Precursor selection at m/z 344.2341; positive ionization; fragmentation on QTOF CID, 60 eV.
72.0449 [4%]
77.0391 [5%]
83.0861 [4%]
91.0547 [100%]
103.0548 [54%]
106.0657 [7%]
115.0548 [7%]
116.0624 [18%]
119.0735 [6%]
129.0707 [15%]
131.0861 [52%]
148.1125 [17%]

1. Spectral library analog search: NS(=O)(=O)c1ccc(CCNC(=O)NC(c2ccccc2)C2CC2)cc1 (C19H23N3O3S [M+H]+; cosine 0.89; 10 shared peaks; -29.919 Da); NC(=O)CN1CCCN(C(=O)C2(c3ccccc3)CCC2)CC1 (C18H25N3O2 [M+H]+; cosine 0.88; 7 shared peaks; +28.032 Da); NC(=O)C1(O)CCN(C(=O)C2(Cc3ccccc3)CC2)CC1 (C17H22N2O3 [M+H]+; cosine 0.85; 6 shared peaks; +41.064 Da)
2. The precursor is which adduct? [M+H]+
3. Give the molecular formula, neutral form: C20H29N3O2
4. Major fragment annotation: 148.1125 C10H14N+, 131.0861 C10H11+, 129.0707 C10H9+, 116.0624 C9H8+, 115.0548 C9H7+, 106.0657 C7H8N+, 103.0548 C8H7+, 91.0547 C7H7+
5. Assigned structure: C1CCCCC1NC(=O)NCCC(=O)NCC1(c2ccccc2)CC1
6. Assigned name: 3-[(cyclohexylcarbamoyl)amino]-N-[(1-phenylcyclopropyl)methyl]propanamide
